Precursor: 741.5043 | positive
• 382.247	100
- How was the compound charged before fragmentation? [2M+Na]+
- What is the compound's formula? C21H33N3O2
- Give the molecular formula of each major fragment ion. 382.247 C21H33N3NaO2+
- MS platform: Bruker timsTOF Pro 2
- CE: stepped 20/40/60 eV
- CCS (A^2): 280.3
